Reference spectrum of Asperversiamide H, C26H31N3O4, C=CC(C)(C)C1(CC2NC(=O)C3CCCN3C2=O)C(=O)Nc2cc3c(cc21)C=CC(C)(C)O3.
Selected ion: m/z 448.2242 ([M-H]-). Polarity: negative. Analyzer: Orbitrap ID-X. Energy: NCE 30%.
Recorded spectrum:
m/z | intensity % | label
----- | ----- | -----
152.0587 | 100 | C7H8N2O2-
226.0865 | 91 | C14H12NO2-
167.0459 | 78 | 
165.0666 | 65 | C8H9N2O2-
379.1515 | 59 | C21H21N3O4-
213.0788 | 45 | C13H11NO2-
448.2220 | 27 | C26H30N3O4-
227.0946 | 22 | C14H13NO2-
282.1482 | 22 | C18H20NO2-
61.9880 | 12 | 
